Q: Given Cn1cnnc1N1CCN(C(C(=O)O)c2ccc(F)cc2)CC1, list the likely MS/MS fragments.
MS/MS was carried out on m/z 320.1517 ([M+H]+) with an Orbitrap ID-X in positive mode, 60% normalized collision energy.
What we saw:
168.124/100 [C7H14N5+]
125.082/68 [C5H9N4+]
125.040/38 [C7H6FO+]
111.066/30 [C4H7N4+]
109.045/8 [C7H6F+]
99.066/42 [C3H7N4+]
97.045/58 [C6H6F+]
70.065/22 [C4H8N+]
